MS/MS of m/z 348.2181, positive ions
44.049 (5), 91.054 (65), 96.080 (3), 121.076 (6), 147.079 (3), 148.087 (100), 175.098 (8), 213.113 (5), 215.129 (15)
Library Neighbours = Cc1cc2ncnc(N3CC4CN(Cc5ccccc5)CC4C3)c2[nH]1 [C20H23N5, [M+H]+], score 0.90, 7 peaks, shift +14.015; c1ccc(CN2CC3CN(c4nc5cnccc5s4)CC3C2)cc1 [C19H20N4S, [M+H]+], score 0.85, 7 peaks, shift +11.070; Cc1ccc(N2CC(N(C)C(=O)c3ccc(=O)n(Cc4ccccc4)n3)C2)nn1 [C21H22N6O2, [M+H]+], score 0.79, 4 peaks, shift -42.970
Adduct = [M+H]+
Candidate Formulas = C17H30FNO5 (+0.1 ppm), C21H25N5 (-0.5 ppm), C18H34FNS2 (-2.4 ppm), C10H28ClF2N9 (-4.6 ppm); 10 CHNOPSFCl formulas within 5 ppm
Formula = C21H25N5
Smiles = c1(C)cc(N2CC3CN(Cc4ccccc4)CC3C2)n2nc(C)cc2n1
Instrument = Orbitrap ID-X
Collision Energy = NCE 60%
